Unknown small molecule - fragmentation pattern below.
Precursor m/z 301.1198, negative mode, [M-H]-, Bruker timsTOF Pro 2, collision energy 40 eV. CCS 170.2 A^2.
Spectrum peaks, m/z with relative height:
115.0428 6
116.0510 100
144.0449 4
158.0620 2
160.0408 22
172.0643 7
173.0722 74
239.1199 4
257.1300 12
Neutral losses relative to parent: CO2 (carbon dioxide) to 257.1300. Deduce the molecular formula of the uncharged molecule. C16H18N2O4. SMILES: c1c[nH]c2c(C(=O)N(CC(=O)O)C3CCOCC3)cccc12.
